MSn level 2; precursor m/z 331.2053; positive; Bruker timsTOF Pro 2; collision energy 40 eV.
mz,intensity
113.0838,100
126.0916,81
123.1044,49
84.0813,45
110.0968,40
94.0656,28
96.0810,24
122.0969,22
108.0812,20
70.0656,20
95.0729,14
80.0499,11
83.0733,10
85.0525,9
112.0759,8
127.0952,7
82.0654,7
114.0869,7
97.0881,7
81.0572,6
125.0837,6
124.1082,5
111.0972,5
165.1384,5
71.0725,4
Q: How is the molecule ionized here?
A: [M+H]+
Q: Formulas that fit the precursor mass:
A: C16H27F5O (-0.6 ppm), C16H30N2O3S (+0.9 ppm), C24H26O (-1.0 ppm), C16H30F4S (-7.3 ppm); 21 CHNOPSFCl formulas within 10 ppm
Q: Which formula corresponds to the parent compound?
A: C16H30N2O3S
Q: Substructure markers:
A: 70.0656 = pyrrolinium (proline/pyrrolidine immonium)
Q: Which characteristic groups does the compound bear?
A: amide, sulfonamide, pyrrolidine
Q: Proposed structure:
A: CC(=O)N(CC1CCCN1S(=O)(=O)CCC(C)(C)C)C1CC1
